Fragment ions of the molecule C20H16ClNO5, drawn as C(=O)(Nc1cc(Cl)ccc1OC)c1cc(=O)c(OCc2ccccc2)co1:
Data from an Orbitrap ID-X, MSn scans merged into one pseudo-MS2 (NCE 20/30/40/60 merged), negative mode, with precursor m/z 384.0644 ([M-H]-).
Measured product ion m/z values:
{110.001, 999}, {82.006, 897}, {384.063, 803}, {201.055, 610}, {293.009, 383}, {265.014, 250}, {151.991, 158}, {65.003, 126}, {178.006, 90}, {173.060, 80}, {44.998, 70}, {68.998, 66}
